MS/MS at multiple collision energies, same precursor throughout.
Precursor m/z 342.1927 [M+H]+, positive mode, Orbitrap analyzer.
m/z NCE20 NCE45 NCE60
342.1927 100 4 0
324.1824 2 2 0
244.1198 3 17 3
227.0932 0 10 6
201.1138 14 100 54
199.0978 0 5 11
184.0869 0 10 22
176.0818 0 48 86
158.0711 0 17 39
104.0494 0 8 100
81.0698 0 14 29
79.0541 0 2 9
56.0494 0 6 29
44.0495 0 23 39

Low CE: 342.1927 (C18H24N5O2+) most intense. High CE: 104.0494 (C7H6N+) most intense.
Q: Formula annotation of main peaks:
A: 244.1198 C12H14N5O+, 201.1138 C11H13N4+, 199.0978 C11H11N4+, 184.0869 C11H10N3+, 158.0711 C9H8N3+, 104.0494 C7H6N+, 81.0698 C6H9+, 56.0494 C3H6N+
Q: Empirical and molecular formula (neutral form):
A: C18H23N5O2
Q: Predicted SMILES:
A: O=C(NC1CCC(O)CC1)N1CCn2c(nnc2-c2ccccc2)C1
